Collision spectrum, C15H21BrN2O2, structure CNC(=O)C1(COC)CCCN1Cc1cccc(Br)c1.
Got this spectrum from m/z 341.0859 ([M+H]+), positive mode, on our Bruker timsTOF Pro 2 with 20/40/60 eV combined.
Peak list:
Abundant, 30-100%: 282.050 [C13H17BrNO+],168.965 [C7H6Br+] | Less abundant, 5-30%: 341.086 [C15H22BrN2O2+],309.061 [C14H18BrN2O+],90.047 [C7H6+] | Low abundance, 0-5%: 278.018 [C13H13BrNO+],252.039 [C12H15BrN+],89.039 [C7H5+]
